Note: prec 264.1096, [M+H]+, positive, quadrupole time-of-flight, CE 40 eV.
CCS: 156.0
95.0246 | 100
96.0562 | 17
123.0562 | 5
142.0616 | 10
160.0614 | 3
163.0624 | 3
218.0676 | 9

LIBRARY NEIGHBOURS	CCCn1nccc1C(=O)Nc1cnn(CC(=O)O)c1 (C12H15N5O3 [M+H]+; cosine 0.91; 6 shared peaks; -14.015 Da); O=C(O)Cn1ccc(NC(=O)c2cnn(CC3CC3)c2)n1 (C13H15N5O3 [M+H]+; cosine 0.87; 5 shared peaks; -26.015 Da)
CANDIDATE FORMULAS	C11H13N5O3 (+1.8 ppm), C8H14FN5O4 (-2.5 ppm), C11H21NO2S2 (+3.6 ppm), C11H13F4N3 (-8.5 ppm), C11H16ClF2N3 (+8.5 ppm); 14 CHNOPSFCl formulas within 10 ppm
FORMULA	C11H13N5O3
FRAGMENTS	142.0616 C5H8N3O2+, 96.0562 C4H6N3+, 95.0246 C4H3N2O+
RDBE	8
SMILES	C(=O)(O)Cn1cc(NC(=O)c2ccnn2CC)cn1
